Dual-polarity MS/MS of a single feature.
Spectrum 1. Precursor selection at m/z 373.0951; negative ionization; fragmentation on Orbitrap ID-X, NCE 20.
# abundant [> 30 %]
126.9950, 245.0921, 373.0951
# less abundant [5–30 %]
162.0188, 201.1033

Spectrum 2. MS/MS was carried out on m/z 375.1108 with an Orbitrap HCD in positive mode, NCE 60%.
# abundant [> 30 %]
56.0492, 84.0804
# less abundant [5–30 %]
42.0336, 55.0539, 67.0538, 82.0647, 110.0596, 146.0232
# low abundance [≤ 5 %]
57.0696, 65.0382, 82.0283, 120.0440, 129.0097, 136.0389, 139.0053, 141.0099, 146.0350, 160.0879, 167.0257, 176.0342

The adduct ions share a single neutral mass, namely 374.1024 from 373.0951 as [M-H]-, 374.1035 from 375.1108 as [M+H]+.
Formula: C19H19ClN2O4. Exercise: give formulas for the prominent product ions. from the [M+H]+ precursor, 146.0232 C8H4NO2+; 84.0804 C5H10N+; 67.0538 C5H7+; 56.0492 C3H6N+; 55.0539 C4H7+. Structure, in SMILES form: O=C(O)c1cccc(NC(=O)N2CCC(Oc3ccccc3Cl)CC2)c1.
